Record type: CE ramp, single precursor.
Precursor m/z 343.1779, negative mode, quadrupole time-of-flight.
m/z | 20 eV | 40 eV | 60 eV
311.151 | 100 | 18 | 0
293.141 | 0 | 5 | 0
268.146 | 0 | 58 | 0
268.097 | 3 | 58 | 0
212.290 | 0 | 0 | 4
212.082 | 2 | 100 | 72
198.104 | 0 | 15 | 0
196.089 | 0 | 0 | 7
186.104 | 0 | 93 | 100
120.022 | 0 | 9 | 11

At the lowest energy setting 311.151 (C17H19N4O2-) is the base peak; at the highest, 186.104 (C11H12N3-) is.
What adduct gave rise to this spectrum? [M-H]-. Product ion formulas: 311.151 C17H19N4O2-, 268.146 C16H18N3O-, 212.082 C12H10N3O-, 198.104 C12H12N3-, 186.104 C11H12N3-. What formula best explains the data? C18H24N4O3. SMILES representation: COC(=O)NC(C(=O)Nc1cc(-c2cc(C)cc(C)c2)n[nH]1)C(C)C.
